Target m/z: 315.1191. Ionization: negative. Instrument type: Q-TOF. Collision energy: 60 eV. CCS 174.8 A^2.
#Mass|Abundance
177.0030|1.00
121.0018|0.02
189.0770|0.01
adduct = [M-H]-
formula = C12H15F3N6O
fragments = 177.0030 C4F3N4O-
rdbe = 7
groups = amide; pyrazole; trifluoromethyl
smiles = Cn1nc(C(C)(C)C)cc1C(=O)Nc1nnc(C(F)(F)F)[nH]1
